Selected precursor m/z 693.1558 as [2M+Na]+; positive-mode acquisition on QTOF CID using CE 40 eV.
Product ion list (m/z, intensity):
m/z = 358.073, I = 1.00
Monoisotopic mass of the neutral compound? 335.0827. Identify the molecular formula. C16H17NO5S. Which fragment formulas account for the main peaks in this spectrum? 358.073 C16H17NNaO5S+.
